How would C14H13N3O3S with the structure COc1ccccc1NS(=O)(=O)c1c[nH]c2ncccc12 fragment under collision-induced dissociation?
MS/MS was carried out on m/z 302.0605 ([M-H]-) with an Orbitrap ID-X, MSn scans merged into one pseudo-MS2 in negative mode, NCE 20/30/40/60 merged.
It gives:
['64.0192': 4; '79.9568': 2 O3S-; '115.0302': 13 C7H3N2-; '116.0379': 26 C7H4N2-; '117.0457': 100 C7H5N2-; '132.0327': 10; '179.9992': 16 C7H4N2O2S-; '302.0595': 25 C14H12N3O3S-]
